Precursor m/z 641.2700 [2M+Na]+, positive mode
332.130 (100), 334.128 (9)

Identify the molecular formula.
C16H23NO3S
Instrument:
Bruker timsTOF Pro 2
Which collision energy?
stepped 20/40/60 eV
CCS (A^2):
242.1
